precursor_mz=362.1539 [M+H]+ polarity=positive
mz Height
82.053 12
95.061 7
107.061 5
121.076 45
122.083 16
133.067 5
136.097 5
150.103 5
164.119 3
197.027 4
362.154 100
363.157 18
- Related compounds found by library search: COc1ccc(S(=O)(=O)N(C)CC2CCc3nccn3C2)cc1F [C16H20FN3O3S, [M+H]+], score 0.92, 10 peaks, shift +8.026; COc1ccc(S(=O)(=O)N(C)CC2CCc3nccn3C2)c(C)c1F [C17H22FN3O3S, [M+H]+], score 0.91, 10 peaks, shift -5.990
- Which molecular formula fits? C18H23N3O3S
- Top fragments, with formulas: 197.027 C9H9O3S+, 164.119 C9H14N3+, 150.103 C8H12N3+, 121.076 C7H9N2+, 107.061 C6H7N2+, 95.061 C5H7N2+, 82.053 C4H6N2+
- Calculate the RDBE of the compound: 9
- Output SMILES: CC1Cc2cc(S(=O)(=O)N(C)CC3CCc4nccn4C3)ccc2O1
- Instrument: Bruker timsTOF Pro 2
- CE: stepped 20/40/60 eV
- CCS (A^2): 186.4
